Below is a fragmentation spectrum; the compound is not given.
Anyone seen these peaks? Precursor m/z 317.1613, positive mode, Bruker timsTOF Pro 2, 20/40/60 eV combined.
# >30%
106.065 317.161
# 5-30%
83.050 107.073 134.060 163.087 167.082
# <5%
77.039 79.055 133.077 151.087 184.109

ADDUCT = [M+H]+
FORMULA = C16H20N4O3
SMILES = Cc1noc(C2OCCC2CNC(=O)Cc2cccnc2C)n1
